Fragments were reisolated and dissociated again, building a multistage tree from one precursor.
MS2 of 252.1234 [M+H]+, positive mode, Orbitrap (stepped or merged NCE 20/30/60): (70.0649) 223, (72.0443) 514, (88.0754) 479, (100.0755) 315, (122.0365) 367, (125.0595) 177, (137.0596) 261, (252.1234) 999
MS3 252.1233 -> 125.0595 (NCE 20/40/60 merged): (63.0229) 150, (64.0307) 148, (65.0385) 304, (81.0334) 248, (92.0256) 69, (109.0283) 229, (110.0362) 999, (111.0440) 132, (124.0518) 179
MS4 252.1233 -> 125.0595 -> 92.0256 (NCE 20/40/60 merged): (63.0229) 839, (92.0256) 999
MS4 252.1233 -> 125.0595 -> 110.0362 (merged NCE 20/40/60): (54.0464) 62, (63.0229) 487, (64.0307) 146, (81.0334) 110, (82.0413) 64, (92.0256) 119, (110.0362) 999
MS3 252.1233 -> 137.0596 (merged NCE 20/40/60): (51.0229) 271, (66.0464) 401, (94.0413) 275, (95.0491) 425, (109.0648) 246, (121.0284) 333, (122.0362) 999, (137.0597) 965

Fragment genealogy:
C13H18NO4+ -(C6H9NO2)-> C7H9O2+ -(CH5O)-> C6H4O+
C13H18NO4+ -(C6H9NO2)-> C7H9O2+ -(CH3)-> C6H6O2+
C13H18NO4+ -(C5H9NO2)-> C8H9O2+
FORMULA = C13H17NO4
SMILES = COc1ccccc1OCC(=O)N1CC(C)(O)C1
